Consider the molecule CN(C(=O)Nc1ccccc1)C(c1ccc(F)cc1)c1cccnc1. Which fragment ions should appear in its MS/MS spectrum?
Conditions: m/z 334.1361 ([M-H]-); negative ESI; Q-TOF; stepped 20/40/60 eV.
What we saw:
136.0569 100
334.1362 85
78.0356 51
215.0993 32
119.0617 28
95.0307 24
116.0507 14
120.0255 11
117.0456 10
134.0409 9
186.0720 3
92.0513 2
Ion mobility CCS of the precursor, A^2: 183.9
